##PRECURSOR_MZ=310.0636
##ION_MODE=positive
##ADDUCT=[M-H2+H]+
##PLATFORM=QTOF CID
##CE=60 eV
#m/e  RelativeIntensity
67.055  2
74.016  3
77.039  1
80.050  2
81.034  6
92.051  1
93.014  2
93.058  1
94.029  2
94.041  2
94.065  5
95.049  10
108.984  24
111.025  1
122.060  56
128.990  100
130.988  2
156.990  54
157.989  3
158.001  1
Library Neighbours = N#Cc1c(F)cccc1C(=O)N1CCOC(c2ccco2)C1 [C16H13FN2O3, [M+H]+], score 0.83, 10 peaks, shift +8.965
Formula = C15H15ClFNO3
Precursor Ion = C15H14ClFNO3+
Fragments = 128.990 C6H3ClF+, 122.060 C7H8NO+, 108.984 C6H2Cl+, 95.049 C6H7O+, 81.034 C5H5O+
Smiles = Cc1ccc(CN(CCO)C(=O)c2cc(F)ccc2Cl)o1
